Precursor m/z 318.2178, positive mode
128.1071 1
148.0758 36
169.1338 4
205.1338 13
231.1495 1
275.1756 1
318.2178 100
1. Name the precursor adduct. [M+H]+
2. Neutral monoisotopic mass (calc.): 317.2103
3. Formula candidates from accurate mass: C18H27N3O2 (+0.6 ppm), C8H25F2N9O2 (+1.9 ppm), C15H28FN3O3 (-3.0 ppm), C13H28ClN7 (+3.3 ppm); 7 CHNOPSFCl formulas within 5 ppm
4. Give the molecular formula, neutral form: C18H27N3O2
5. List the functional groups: amide; tertiary amine; aniline nitrogen; benzene ring
6. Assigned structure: CN(C)c1cccc(C(=O)N2CCCN(C3CCOC3)CC2)c1
7. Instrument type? Orbitrap ID-X
8. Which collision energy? 20% (normalized)
